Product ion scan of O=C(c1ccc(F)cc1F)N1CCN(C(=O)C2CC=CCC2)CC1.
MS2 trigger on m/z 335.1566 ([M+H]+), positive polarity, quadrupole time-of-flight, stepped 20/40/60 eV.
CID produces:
- s, 30-100%: 81.070 [C6H9+] / 141.015 [C7H3F2O+] / 227.100 [C11H13F2N2O+]
- m, 5-30%: 79.054 [C6H7+] / 113.020 [C6H3F2+] / 184.057 [C9H8F2NO+] / 335.157 [C18H21F2N2O2+]
- w, 0-5%: 77.039 [C6H5+] / 109.065 [C7H9O+]
CCS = 179.1
